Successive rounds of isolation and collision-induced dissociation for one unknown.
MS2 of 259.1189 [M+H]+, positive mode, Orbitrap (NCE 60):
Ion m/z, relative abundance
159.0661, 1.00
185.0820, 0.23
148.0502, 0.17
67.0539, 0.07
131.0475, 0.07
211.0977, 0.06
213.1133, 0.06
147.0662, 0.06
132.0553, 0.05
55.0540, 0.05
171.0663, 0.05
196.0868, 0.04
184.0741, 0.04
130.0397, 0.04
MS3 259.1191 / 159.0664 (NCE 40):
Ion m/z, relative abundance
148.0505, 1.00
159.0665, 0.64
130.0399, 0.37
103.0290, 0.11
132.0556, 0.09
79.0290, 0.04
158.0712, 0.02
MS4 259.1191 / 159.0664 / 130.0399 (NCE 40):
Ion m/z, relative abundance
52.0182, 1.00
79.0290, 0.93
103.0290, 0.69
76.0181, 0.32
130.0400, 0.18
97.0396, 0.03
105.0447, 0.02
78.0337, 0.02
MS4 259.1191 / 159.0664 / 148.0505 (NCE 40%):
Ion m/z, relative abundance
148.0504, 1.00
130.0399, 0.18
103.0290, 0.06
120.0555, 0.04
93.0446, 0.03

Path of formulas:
C13H15N4O2+, minus C5H8O2 gives C8H7N4+, minus CH3N gives C7H4N3+
FORMULA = C13H14N4O2
SMILES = c1cnc2nc(N3CCC(C(=O)O)CC3)ccc2n1
